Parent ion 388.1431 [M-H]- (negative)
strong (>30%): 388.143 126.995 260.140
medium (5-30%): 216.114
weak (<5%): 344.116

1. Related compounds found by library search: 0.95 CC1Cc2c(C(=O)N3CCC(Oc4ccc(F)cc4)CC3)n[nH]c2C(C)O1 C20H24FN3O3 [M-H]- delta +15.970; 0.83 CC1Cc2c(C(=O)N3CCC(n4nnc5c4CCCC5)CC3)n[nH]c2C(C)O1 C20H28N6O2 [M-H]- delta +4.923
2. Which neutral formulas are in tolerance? C15H29F2NO4S2 (-0.6 ppm), C20H24ClN3O3 (-0.6 ppm), C14H25F2NO9 (+1.6 ppm), C14H27F3N3O2PS (-2.6 ppm), C15H30ClFNO5P (-7.8 ppm); 102 CHNOPSFCl formulas within 10 ppm
3. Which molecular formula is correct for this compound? C20H24ClN3O3
4. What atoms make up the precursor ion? C20H23ClN3O3-
5. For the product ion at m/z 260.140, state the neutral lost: C6H5ClO
6. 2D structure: CC1Cc2c(C(=O)N3CCC(Oc4ccc(Cl)cc4)CC3)n[nH]c2C(C)O1
7. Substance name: rac-4-(4-chlorophenoxy)-1-[(5R,7S)-5,7-dimethyl-1H,4H,5H,7H-pyrano[3,4-c]pyrazole-3-carbonyl]piperidine
8. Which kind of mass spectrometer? Bruker timsTOF Pro 2
9. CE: 20 eV
10. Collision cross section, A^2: 216.2
